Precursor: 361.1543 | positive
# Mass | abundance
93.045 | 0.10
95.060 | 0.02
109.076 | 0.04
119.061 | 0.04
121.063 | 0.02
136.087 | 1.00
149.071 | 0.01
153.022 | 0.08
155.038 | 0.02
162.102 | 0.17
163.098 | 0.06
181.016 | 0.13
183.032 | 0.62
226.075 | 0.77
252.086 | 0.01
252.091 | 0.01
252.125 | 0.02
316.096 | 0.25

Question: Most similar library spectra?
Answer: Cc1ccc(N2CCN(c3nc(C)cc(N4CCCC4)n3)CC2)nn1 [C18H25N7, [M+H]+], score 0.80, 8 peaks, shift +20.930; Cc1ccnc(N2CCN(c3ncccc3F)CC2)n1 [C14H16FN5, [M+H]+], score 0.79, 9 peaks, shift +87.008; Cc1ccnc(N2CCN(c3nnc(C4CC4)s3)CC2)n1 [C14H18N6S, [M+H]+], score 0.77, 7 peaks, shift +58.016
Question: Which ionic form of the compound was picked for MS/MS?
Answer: [M+H]+
Question: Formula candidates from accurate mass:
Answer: C17H21ClN6O (+1.4 ppm), C18H16N8O (+6.4 ppm), C9H22ClFN8O4 (+9.3 ppm); 87 CHNOPSFCl formulas within 10 ppm
Question: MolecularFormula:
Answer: C17H21ClN6O
Question: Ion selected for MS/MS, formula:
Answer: C17H22ClN6O+
Question: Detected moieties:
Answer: amide; pyridine; piperazine; aryl chloride
Question: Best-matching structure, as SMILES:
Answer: Cc1nccnc1N1CCN(c2ncc(C(=O)N(C)C)cc2Cl)CC1
Question: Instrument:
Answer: Bruker timsTOF Pro 2
Question: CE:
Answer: 40 eV
Question: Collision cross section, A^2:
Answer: 172.8
